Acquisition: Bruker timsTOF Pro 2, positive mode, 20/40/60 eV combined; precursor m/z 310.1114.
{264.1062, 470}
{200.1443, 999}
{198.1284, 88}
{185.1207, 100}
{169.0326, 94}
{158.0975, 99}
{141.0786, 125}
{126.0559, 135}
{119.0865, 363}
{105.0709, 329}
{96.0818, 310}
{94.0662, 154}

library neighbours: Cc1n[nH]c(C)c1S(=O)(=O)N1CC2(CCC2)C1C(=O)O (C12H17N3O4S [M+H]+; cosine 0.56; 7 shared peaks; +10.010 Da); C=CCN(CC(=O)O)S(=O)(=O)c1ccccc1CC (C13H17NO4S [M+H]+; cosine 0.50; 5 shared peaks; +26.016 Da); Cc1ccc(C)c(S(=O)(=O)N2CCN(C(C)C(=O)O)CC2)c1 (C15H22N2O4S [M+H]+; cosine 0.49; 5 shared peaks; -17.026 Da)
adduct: [M+H]+
neutral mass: 309.1035
candidate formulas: C8H19N7O2S2 (-0.1 ppm), C13H13F2N5O2 (+1.3 ppm), C15H19NO4S (+2.1 ppm), C15H16FNO5 (+9.3 ppm), C13H18F3NO2S (+10.0 ppm); 42 CHNOPSFCl formulas within 10 ppm
formula: C15H19NO4S
fragments: 264.1062 C14H18NO2S+; 126.0559 C6H8NO2+; 105.0709 C8H9+; 96.0818 C6H10N+; 94.0662 C6H8N+
groups: carboxylic acid; sulfonamide; benzene ring; piperidine
smiles: Cc1ccc(S(=O)(=O)N2CCCC3CC32C(=O)O)c(C)c1
name: rac-(1R,6S)-2-(2,4-dimethylbenzenesulfonyl)-2-azabicyclo[4.1.0]heptane-1-carboxylic acid
